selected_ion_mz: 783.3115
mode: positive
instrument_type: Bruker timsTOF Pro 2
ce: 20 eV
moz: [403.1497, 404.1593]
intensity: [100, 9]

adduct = [2M+Na]+
formula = C19H20N6O3
fragments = 403.1497 C19H20N6NaO3+
